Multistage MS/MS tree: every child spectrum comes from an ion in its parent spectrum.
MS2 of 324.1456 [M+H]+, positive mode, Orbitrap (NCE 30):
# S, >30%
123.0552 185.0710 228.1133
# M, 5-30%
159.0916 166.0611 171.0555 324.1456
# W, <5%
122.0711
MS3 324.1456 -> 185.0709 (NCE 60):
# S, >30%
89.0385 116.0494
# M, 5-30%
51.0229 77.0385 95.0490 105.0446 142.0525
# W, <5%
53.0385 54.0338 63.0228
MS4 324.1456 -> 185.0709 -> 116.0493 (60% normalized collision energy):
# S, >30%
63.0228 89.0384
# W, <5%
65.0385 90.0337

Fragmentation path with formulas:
C17H18N5O2+ -(C6H9N3O)-> C11H9N2O+
Question: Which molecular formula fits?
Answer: C17H17N5O2
Question: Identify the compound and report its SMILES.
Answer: Cn1nc(-c2ccccc2)cc1C(=O)NCCn1ncccc1=O
